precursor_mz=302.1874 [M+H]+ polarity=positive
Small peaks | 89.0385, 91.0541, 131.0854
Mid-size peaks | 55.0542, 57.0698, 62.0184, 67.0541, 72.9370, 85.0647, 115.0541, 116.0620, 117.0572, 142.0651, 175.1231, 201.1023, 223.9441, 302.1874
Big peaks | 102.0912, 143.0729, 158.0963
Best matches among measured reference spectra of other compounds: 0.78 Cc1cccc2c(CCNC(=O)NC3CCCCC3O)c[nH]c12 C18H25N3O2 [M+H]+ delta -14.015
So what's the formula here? C17H23N3O2
Candidate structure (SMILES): Cc1cccc2[nH]cc(CCNC(=O)NC3CCOCC3)c12
Instrument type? Orbitrap ID-X, MSn scans merged into one pseudo-MS2
Collision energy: stepped or merged NCE 15/20/40/60
